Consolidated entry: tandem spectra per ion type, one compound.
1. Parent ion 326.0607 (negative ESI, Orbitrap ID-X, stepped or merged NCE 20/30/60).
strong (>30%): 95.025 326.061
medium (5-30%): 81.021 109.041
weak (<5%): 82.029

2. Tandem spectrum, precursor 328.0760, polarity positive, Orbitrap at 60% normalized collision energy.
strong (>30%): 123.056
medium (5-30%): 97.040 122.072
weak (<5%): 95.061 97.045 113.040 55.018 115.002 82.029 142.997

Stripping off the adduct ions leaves 327.0680 from 326.0607 as [M-H]-, 327.0687 from 328.0760 as [M+H]+.
formula	C13H14FN3O4S
fragments	from the [M-H]- precursor, 109.041 C5H5N2O-; 95.025 C4H3N2O-
smiles	c1ccc(=O)n(CCNS(=O)(=O)c2cc(F)ccc2OC)n1
